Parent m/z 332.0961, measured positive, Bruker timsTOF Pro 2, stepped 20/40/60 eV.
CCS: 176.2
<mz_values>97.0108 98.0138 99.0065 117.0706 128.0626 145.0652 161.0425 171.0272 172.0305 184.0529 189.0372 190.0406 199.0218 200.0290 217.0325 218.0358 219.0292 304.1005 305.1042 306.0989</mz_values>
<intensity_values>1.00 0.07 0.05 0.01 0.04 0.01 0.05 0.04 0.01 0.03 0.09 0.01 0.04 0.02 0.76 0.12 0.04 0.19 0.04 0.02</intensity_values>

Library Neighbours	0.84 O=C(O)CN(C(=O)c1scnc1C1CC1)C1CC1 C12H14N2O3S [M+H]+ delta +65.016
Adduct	[M+H-NH3]+
Formula	C17H20N2O4S
Fragments	304.1005 C16H18NO3S+, 217.0325 C12H9O2S+, 199.0218 C12H7OS+, 189.0372 C11H9OS+, 171.0272 C11H7S+, 161.0425 C10H9S+, 97.0108 C5H5S+
Groups	amide, methoxy, benzene ring, thiophene
Smiles	COCC(C)(NC(=O)c1cccc(OCc2cccs2)c1)C(N)=O
